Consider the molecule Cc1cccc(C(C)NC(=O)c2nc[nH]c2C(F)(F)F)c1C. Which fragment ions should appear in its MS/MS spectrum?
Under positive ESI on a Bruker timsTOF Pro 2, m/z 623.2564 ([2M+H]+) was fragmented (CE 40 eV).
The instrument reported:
msms:
  - {MZ: 133.1014, i: 999}
  - {MZ: 180.0384, i: 509}
  - {MZ: 163.0114, i: 107}
  - {MZ: 206.0537, i: 73}
Ion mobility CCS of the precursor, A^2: 238.7
